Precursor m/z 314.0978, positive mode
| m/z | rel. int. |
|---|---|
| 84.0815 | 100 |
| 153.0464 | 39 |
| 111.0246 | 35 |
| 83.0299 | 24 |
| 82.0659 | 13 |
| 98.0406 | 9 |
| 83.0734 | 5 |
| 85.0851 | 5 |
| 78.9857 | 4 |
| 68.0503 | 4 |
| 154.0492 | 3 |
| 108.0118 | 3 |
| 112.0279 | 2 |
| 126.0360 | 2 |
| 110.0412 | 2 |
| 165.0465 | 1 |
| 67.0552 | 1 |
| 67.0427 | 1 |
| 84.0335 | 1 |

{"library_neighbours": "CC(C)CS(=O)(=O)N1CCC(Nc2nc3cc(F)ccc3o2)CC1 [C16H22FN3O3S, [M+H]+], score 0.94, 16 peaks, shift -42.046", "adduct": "[M+H]+", "formula": "C13H16FN3O3S", "smiles": "CS(=O)(=O)N1CCC(Nc2nc3cc(F)ccc3o2)CC1", "instrument": "Bruker timsTOF Pro 2", "collision_energy": "60 eV", "ccs": "166.2"}
